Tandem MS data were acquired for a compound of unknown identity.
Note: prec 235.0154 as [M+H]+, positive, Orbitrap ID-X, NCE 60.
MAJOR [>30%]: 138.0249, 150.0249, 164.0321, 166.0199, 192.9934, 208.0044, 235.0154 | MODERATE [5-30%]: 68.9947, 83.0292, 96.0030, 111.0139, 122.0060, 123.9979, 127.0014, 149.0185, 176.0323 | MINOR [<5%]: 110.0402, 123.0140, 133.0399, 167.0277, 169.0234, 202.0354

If [M+H]+ is correct, the neutral compound is 235.0154 - 1.0073 = 234.0081 Da.
Even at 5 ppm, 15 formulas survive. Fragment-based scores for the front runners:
C10H3FN2O4 +1.9 ppm, 17%
C7H8Cl2N4O +2.6 ppm, 15%
C8H5F3N2OS +2.8 ppm, 99%
C7H7ClF4O2 +4.5 ppm, 48%
The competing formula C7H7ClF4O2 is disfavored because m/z 122.0060, explained by C8H5F3N2OS as C6H4NS+, is not a subformula ion of it.
best_formula=C8H5F3N2OS ppm_error=+2.8 rdbe=6
Peak-by-peak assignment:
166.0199 C7H6N2OS+, loss of CF3
150.0249 C7H6N2S+, loss of CF3O
138.0249 C6H6N2S+, loss of C2F3O
123.0140 C6H5NS+, loss of C2HF3NO
122.0060 C6H4NS+, loss of C2H2F3NO
68.9947 CF3+, loss of C7H6N2OS
Fragment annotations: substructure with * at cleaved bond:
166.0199 *Oc1ccc2nc(N)sc2c1
150.0249 *c1ccc2nc(N)sc2c1
68.9947 *C(F)(F)F
Best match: riluzole (C8H5F3N2OS), SMILES FC(F)(F)Oc1ccc2nc(N)sc2c1
Class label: Organoheterocyclic compounds > Benzothiazoles
